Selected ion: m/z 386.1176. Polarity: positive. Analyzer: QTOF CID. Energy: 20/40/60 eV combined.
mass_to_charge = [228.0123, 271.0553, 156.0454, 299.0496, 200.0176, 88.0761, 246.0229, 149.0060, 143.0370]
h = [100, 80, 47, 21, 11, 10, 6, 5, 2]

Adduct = [M+H]+
Precursor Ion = C19H20N3O4S+
Formula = C19H19N3O4S
Groups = amide, benzene ring, morpholine, furan, thiazole
Smiles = c1(-c2nc(C(=O)NC(C)C(=O)N3CCOCC3)cs2)cc2ccccc2o1
Name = 2-(1-benzofuran-2-yl)-N-[1-(morpholin-4-yl)-1-oxopropan-2-yl]-1,3-thiazole-4-carboxamide
